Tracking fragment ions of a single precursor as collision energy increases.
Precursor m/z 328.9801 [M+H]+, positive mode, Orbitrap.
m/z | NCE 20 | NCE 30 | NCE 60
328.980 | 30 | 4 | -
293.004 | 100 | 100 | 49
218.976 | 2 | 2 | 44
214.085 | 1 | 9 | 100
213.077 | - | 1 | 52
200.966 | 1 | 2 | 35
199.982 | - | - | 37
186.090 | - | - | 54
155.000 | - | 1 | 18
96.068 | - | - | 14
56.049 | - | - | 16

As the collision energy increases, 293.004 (C11H10BrN4O+) gives way to 214.085 (C11H10N4O+) as the dominant ion.
formula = C11H10BrClN4O
smiles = Cc1c(Br)c(C(=O)Nc2cccnc2Cl)nn1C
